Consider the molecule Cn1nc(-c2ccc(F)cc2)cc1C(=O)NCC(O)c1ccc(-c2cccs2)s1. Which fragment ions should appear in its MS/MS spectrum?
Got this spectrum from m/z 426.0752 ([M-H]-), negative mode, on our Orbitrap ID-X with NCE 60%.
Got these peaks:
strong (>30%): 164.983 84.008
medium (5-30%): 175.067 120.025 56.980 54.034 41.998
